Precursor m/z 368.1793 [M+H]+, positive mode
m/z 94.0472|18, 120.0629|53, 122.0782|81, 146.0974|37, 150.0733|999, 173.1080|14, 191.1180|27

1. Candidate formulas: C13H29N5O3S2 (+2.3 ppm), C18H23F2N3O3 (+3.5 ppm), C15H27ClF5NO (+5.1 ppm), C15H27F2N3O3S (-5.7 ppm), C11H20F3N9O2 (+7.7 ppm); 56 CHNOPSFCl formulas within 10 ppm
2. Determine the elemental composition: C18H23F2N3O3
3. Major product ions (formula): 150.0733 C6H10F2NO+; 122.0782 C5H10F2N+; 120.0629 C5H8F2N+
4. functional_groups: amide; lactam; tertiary amine; benzene ring; morpholine
5. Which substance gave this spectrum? 4-(2,2-difluoroethyl)-N-(2-oxo-1-phenylpiperidin-3-yl)morpholine-3-carboxamide
6. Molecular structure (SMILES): C(F)(F)CN1CCOCC1C(=O)NC1CCCN(c2ccccc2)C1=O
7. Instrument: Bruker timsTOF Pro 2
8. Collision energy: 40 eV
9. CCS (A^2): 181.3
